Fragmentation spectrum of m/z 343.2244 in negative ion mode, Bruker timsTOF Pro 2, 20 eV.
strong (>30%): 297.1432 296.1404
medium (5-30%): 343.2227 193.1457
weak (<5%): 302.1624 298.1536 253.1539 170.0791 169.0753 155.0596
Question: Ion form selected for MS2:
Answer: [M-H]-
Question: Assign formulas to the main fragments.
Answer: 193.1457 C10H17N4-
Question: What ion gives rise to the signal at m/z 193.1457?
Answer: C10H17N4-
Question: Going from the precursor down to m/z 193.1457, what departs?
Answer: C8H10N2O
Question: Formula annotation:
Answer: C18H28N6O
Question: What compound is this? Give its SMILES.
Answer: C(C)(C)c1nc(C2CCCCN2C(=O)Cc2c(C)nn(C)c2C)n[nH]1
